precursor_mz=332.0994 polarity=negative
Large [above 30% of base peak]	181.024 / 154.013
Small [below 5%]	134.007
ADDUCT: [M-H]-
CANDIDATE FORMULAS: C15H16FN5OS (+2.2 ppm), C13H18F2N3O3P (+3.9 ppm), C12H14F3N5O3 (+5.4 ppm), C10H16F5N5S (+6.1 ppm), C11H22ClF2N3O2S (-6.8 ppm); 63 CHNOPSFCl formulas within 10 ppm
FORMULA: C15H16FN5OS
NAME: 3-(5-fluoro-6-methyl-1,3-benzothiazol-2-yl)-1-[2-(1-methyl-1H-pyrazol-3-yl)ethyl]urea
SMILES: Cc1cc2sc(NC(=O)NCCc3ccn(C)n3)nc2cc1F
INSTRUMENT: Bruker timsTOF Pro 2
COLLISION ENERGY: 40 eV
CCS: 184.2
